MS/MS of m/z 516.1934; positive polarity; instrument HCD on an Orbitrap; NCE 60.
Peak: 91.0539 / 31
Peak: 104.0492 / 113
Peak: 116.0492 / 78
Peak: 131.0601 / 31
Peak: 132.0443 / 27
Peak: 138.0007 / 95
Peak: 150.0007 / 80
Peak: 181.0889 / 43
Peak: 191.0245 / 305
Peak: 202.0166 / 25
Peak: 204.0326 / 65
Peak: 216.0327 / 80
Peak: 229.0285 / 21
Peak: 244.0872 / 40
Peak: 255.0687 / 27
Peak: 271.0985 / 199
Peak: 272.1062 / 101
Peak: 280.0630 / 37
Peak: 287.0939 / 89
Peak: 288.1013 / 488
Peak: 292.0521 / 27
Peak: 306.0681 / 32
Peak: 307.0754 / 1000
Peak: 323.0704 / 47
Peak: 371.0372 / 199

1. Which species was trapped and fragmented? [M+H]+
2. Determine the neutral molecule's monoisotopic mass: 515.1870
3. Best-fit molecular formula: C24H30ClN7O2S
4. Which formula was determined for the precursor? C24H31ClN7O2S+
5. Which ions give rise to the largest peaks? 371.0372 C17H12ClN4O2S+, 288.1013 C14H15ClN5+, 216.0327 C11H7ClN3+, 138.0007 C6H4NOS+, 104.0492 C7H6N+
6. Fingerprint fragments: 91.0539 = benzyl/tropylium
7. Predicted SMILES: CN1CCN(Cc2ccc(Nc3ncc(Cl)c(Nc4ccccc4S(=O)(=O)N(C)C)n3)cc2)CC1
8. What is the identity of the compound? Dubermatinib
